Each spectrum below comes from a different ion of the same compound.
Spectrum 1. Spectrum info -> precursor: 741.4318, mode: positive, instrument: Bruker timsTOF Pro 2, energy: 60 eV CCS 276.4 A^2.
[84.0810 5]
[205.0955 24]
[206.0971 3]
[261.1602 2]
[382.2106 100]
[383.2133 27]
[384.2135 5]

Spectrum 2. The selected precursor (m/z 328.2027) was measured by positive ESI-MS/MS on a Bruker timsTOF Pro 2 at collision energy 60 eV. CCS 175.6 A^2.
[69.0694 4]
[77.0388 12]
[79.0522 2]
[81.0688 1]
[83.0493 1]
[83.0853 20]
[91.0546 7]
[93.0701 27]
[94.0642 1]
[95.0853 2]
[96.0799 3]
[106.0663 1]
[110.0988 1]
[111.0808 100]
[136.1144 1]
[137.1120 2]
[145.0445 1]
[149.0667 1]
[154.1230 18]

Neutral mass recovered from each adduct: 359.2213 from 741.4318 as [2M+Na]+, 359.2216 from 328.2027 as [M+H-CH3OH]+.
formula: C20H29N3O3
fragments: from the [2M+Na]+ precursor, 382.2106 C20H29N3NaO3+; 205.0955 C9H14N2NaO2+; 84.0810 C5H10N+
smiles: CNC(=O)C1CCC(NC(=O)N2CCC(c3ccc(OC)cc3)C2)CC1
